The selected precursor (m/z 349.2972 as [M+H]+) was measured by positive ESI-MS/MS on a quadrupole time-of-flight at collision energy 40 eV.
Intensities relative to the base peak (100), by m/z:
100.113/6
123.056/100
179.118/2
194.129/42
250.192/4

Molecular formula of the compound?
C20H36N4O
Which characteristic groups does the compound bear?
amide; tertiary amine; piperidine; pyrazole
Proposed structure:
CCc1c(C(=O)NCC(C)(C)N2CCCC(C)C2)cnn1C(C)(C)C
